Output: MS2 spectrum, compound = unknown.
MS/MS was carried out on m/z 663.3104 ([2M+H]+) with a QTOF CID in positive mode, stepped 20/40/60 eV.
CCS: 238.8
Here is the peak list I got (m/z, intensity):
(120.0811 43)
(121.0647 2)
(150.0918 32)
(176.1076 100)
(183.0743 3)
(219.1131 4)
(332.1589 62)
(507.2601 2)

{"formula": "C15H20F3N3O2", "smiles": "CCC(=O)Nc1ccc(C(C)NC(=O)NCCC(F)(F)F)cc1", "name": "N-[4-(1-{[(3,3,3-trifluoropropyl)carbamoyl]amino}ethyl)phenyl]propanamide"}
